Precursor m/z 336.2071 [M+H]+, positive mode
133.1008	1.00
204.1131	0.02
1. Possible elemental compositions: C21H25N3O (+0.2 ppm), C8H24F3N9O2 (-2.0 ppm), C16H25F4N3 (+4.1 ppm); 10 CHNOPSFCl formulas within 5 ppm
2. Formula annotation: C21H25N3O
3. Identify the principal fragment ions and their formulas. 133.1008 C10H13+
4. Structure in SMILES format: CC(=O)NCCc1nc2ccccc2n1Cc1c(C)cc(C)cc1C
5. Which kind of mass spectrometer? Orbitrap ID-X
6. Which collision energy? NCE 30%
